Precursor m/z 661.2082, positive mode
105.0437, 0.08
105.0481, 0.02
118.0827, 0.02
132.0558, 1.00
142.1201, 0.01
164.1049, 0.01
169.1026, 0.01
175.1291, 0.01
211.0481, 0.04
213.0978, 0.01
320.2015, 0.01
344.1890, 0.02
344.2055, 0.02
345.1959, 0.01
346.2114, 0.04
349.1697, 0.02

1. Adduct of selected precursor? [2M+Na]+
2. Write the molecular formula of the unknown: C14H17N5O2S
3. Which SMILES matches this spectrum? O=S(=O)(Nc1cnn2ccccc12)c1c(C)nn(CC)c1C
4. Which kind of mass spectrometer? Bruker timsTOF Pro 2
5. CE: 60 eV
6. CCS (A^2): 251.4
